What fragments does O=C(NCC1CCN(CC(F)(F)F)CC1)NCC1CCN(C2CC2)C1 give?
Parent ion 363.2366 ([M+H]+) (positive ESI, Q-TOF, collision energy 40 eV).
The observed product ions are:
ProductMz | 122.0966 | 124.1124 | 125.0712 | 141.1391 | 167.1184 | 180.1001 | 223.1057
height | 79 | 45 | 72 | 26 | 999 | 92 | 69
annotation | C8H12N+ | C8H14N+ | C6H9N2O+ | C8H17N2+ | C9H15N2O+ | C8H13F3N+ | C9H14F3N2O+
Ion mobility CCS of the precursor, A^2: 186.0
